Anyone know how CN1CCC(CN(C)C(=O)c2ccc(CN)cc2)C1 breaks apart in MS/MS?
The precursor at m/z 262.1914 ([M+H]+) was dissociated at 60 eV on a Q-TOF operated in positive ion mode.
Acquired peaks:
S [30-100%]	77.039 [C6H5+] 89.039 [C7H5+] 105.034 [C7H5O+]
M [5-30%]	79.054 [C6H7+] 106.052 [C6H6N2+] 106.065 [C7H8N+] 109.076 [C6H9N2+] 134.059 [C8H8NO+]
W [0-5%]	63.023 [C5H3+] 80.050 [C5H6N+] 81.045 91.053 [C7H7+] 91.055 [C7H7+] 96.080 [C6H10N+] 116.049 [C8H6N+] 119.060 [C7H7N2+]
